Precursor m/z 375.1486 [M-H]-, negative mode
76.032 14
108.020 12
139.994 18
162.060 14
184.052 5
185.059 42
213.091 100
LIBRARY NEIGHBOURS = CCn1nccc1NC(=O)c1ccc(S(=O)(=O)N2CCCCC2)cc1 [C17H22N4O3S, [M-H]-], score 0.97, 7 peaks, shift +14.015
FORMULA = C18H24N4O3S
FRAGMENTS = 184.052 C10H6N3O-, 162.060 C6H12NO2S-, 108.020 C4H2N3O-, 76.032 C6H4-
GROUPS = amide, sulfonamide, benzene ring, pyrazole
SMILES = CCn1nccc1NC(=O)c1ccc(S(=O)(=O)N2CCCCCC2)cc1
INSTRUMENT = Bruker timsTOF Pro 2
COLLISION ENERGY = 60 eV
CCS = 197.1
